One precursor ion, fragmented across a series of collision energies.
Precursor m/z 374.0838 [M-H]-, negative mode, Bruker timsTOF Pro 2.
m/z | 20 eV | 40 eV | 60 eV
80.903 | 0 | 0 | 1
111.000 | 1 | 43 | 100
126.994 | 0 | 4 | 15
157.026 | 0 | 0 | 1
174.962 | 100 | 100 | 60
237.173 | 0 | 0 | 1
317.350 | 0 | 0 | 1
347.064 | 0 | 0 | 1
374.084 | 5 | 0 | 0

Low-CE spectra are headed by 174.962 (C6H4ClO2S-); high-CE spectra are headed by 111.000 (C6H4Cl-).
Key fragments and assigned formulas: 174.962 C6H4ClO2S-; 111.000 C6H4Cl-. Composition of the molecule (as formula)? C16H22ClNO5S. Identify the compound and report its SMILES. O=C(CCS(=O)(=O)c1cccc(Cl)c1)NCC1(CO)CCOCC1.
